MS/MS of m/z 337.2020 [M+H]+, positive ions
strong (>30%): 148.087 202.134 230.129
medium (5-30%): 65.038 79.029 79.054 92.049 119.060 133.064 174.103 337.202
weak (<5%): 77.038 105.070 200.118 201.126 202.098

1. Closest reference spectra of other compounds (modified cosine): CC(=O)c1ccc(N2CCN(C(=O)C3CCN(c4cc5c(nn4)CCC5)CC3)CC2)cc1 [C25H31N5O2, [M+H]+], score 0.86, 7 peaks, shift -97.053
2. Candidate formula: C20H24N4O
3. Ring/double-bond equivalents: 11
4. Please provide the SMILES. Cc1cccc(NC(=O)C2CCN(c3ccc(C4CC4)nn3)CC2)c1
5. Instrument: Orbitrap ID-X, MSn scans merged into one pseudo-MS2
6. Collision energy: merged NCE 20/40/45/60
